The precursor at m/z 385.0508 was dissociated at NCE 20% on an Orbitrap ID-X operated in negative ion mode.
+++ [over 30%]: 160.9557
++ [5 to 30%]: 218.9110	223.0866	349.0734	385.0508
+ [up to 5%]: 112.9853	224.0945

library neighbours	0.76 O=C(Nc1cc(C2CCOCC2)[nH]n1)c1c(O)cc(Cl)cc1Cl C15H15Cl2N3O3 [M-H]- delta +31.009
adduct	[M-H]-
formula	C20H16Cl2N2O2
fragments	349.0734 C20H14ClN2O2-, 224.0945 C14H12N2O-, 223.0866 C14H11N2O-, 160.9557 C6H3Cl2O-
neutral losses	ClH (hydrogen chloride) to 349.0734
smiles	O=C(NCc1ccccn1)c1ccc(COc2cc(Cl)ccc2Cl)cc1
